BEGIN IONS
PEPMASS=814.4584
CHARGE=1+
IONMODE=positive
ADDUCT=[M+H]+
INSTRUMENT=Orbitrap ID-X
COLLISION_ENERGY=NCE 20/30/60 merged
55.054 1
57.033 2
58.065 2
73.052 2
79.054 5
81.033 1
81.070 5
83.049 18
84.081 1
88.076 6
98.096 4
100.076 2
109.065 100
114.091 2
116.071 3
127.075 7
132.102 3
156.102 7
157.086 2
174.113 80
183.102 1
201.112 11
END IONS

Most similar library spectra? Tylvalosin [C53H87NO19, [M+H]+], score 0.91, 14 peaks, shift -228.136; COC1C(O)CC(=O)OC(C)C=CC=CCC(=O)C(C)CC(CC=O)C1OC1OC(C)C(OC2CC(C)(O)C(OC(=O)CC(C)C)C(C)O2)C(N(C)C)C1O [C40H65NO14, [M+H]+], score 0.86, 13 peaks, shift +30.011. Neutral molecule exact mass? 813.4511. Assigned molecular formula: C41H67NO15. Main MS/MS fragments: 201.112 C10H17O4+; 174.113 C8H16NO3+; 156.102 C8H14NO2+; 127.075 C7H11O2+; 109.065 C7H9O+; 88.076 C4H10NO+; 83.049 C5H7O+; 79.054 C6H7+. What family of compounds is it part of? Carbohydrates and carbohydrate conjugates. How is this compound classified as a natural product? Polyketides / Macrolides. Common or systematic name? Midecamycin. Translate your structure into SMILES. CCC(=O)OC1CC(=O)OC(C)CC=CC=CC(O)C(C)CC(CC=O)C(OC2OC(C)C(OC3CC(C)(O)C(OC(=O)CC)C(C)O3)C(N(C)C)C2O)C1OC. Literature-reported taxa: Streptomyces mycarofaciens, Streptomyces fradiae.
